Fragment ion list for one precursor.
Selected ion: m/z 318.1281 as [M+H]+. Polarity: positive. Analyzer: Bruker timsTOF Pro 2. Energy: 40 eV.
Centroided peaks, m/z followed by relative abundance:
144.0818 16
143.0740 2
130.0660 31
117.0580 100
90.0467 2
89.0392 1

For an [M+H]+ ion, the uncharged species has mass 318.1281 - 1.0073 = 317.1208 Da.
Elemental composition C16H19N3O2S (+3.2 ppm, RDBE 9), picked from 49 formulas within 10 ppm.
Fragment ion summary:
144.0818 C10H10N+, loss of C6H10N2O2S
130.0660 C9H8N+, loss of C7H12N2O2S
117.0580 C8H7N+, loss of C8H13N2O2S
Confirmed: CC(C)c1nc(S(=O)(=O)N2CC3(CC3)c3ccccc32)c[nH]1 (C16H19N3O2S).
